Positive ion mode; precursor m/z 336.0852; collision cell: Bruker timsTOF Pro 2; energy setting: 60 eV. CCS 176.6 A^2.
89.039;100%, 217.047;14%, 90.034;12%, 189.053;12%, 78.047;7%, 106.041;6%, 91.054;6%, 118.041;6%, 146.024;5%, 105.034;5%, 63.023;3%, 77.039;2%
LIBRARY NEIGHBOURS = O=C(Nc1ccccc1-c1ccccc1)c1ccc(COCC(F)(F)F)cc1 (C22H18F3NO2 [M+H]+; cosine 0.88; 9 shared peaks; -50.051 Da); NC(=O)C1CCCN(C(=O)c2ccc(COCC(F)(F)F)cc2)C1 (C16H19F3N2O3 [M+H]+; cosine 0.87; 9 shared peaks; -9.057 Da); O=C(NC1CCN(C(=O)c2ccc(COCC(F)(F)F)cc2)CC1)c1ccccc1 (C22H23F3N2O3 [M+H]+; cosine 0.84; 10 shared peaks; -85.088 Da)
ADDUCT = [M+H-NH3]+
NEUTRAL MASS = 352.1035
FORMULA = C17H15F3N2O3
SMILES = NC(=O)c1ccccc1NC(=O)c1ccc(COCC(F)(F)F)cc1
